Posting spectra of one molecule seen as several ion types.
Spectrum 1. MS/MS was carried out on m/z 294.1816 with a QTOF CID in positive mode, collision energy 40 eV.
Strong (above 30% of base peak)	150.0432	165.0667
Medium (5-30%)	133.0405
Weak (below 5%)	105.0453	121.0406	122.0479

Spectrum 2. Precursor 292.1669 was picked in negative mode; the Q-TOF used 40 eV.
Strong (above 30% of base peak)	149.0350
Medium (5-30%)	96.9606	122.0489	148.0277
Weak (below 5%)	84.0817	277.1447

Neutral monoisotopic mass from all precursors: 293.1743 from 294.1816 as [M+H]+; 293.1742 from 292.1669 as [M-H]-.
- Proposed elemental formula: C15H23N3O3
- Assigned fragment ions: from the [M-H]- precursor, 277.1447 C14H19N3O3-, 149.0350 C7H5N2O2-, 148.0277 C7H4N2O2-, 122.0489 C6H6N2O-, 84.0817 C5H10N-
- Enter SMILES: COc1ccc(NC(=O)N2CC(C)OC(C)(C)C2)c(C)n1
- What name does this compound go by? N-(6-methoxy-2-methylpyridin-3-yl)-2,2,6-trimethylmorpholine-4-carboxamide
